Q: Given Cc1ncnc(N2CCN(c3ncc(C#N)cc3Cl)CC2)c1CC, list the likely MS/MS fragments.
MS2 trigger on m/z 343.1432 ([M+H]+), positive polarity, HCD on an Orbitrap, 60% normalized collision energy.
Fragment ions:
| m/z | rel. int. | ion |
|---|---|---|
| 109.0760 | 5 | C6H9N2+ |
| 120.0807 | 9 |  |
| 123.0916 | 7 | C7H11N2+ |
| 134.0712 | 54 | C7H8N3+ |
| 135.0917 | 6 | C8H11N2+ |
| 136.0868 | 13 | C7H10N3+ |
| 137.1073 | 17 |  |
| 148.0869 | 12 | C8H10N3+ |
| 149.0947 | 22 | C8H11N3+ |
| 153.0213 | 8 | C7H6ClN2+ |
| 155.0006 | 11 |  |
| 164.0011 | 5 | C7H3ClN3+ |
| 164.1183 | 100 | C9H14N3+ |
| 170.0714 | 5 | C10H8N3+ |
| 180.0324 | 44 | C8H7ClN3+ |
| 206.0481 | 66 | C10H9ClN3+ |
